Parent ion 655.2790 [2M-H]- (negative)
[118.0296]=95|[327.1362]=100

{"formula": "C18H20N2O4", "fragments": "327.1362 C18H19N2O4-, 118.0296 C7H4NO-", "smiles": "N#Cc1ccc(OCC(=O)N2C(C(=O)O)CC3CCCCC32)cc1", "instrument": "Bruker timsTOF Pro 2", "collision_energy": "20/40/60 eV combined", "ccs": "257.2"}
